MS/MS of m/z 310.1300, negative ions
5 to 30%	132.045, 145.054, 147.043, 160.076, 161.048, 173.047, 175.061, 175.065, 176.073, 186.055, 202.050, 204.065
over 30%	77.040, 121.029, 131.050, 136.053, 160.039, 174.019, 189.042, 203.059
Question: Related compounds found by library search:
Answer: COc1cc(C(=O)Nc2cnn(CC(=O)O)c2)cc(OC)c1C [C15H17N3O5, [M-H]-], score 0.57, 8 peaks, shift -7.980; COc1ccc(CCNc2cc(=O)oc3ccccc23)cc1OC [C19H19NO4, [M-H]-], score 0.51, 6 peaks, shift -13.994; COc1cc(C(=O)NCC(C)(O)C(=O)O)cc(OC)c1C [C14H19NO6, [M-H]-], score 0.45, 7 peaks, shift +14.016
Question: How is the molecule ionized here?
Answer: [M-H]-
Question: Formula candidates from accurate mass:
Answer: C15H21NO6 (+1.3 ppm), C10H22ClN5O4 (+4.0 ppm), C11H20F3N5S (-6.0 ppm), C10H23Cl2N7 (-6.2 ppm); 26 CHNOPSFCl formulas within 10 ppm
Question: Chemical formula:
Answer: C15H21NO6
Question: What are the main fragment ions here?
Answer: 204.065 C11H10NO3-, 203.059 C11H9NO3-, 145.054 C9H7NO-, 136.053 C8H8O2-, 131.050 C9H7O-
Question: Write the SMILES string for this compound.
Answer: COCCN(CC(=O)O)C(=O)c1cc(OC)c(C)c(OC)c1
Question: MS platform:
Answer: Bruker timsTOF Pro 2
Question: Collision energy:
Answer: 60 eV
Question: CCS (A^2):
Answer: 178.2
